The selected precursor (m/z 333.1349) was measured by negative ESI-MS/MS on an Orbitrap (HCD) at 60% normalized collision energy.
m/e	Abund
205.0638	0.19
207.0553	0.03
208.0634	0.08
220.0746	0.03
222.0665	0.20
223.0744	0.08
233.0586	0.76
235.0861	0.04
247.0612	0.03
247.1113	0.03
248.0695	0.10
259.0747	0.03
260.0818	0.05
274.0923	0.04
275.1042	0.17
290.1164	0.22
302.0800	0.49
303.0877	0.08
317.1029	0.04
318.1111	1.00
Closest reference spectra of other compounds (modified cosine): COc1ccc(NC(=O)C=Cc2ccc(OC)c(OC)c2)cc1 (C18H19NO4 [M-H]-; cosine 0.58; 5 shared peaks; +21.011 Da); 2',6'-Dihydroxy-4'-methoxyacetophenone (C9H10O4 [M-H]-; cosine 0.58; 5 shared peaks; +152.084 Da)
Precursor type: [M-H]-
Neutral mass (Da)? 334.1430
Possible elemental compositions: C16H22ClF3N2 (-0.6 ppm), C19H26OS2 (-1.0 ppm), C12H15FN10O (+2.2 ppm), C19H18N4O2 (-2.4 ppm); 28 CHNOPSFCl formulas within 5 ppm
Which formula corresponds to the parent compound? C19H18N4O2
What's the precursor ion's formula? C19H17N4O2-
Major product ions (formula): 318.1111 C18H14N4O2-; 303.0877 C17H11N4O2-; 302.0800 C17H10N4O2-; 275.1042 C17H13N3O-; 260.0818 C16H10N3O-; 235.0861 C15H11N2O-; 208.0634 C13H8N2O-; 205.0638 C13H7N3-
Likely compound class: Benzimidazoles / Phenylbenzimidazoles
Detected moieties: lactam, methoxy, benzene ring, imidazole
Q: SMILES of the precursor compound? COc1ccc(-c2nc3ccc(C4=NNC(=O)CC4C)cc3[nH]2)cc1
Annotated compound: pimobendan
